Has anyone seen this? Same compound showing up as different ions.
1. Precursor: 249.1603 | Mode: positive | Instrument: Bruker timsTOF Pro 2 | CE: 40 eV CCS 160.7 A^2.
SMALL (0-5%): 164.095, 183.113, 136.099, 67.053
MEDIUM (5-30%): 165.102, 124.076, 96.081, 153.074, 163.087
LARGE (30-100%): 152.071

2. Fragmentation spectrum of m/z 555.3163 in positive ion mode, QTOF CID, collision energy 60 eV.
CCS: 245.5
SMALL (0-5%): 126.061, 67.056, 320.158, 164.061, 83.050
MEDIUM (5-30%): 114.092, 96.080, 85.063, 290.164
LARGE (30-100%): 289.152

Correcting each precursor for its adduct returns 266.1636 from 249.1603 as [M+H-H2O]+; 266.1635 from 555.3163 as [2M+Na]+.
{"formula": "C14H22N2O3", "fragments": "from the [2M+Na]+ precursor, 289.152 C14H22N2NaO3+; 114.092 C6H12NO+; 96.080 C6H10N+; 85.063 C5H9O+", "smiles": "CN(C(=O)c1cc(C(C)(C)C)on1)C1CCCC1O"}
